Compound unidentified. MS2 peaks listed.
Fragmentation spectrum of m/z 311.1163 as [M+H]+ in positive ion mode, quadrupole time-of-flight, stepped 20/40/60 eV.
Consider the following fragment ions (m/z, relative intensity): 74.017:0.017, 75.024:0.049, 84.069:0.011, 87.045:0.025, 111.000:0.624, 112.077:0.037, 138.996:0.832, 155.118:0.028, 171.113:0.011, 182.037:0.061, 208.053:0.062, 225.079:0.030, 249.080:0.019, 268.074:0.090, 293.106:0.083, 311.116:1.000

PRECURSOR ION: C15H20ClN2O3+
FORMULA: C15H19ClN2O3
GROUPS: carboxylic acid, amide, tertiary amine, benzene ring, piperazine, aryl chloride
SMILES: O=C(O)CCCN1CCN(C(=O)c2cccc(Cl)c2)CC1
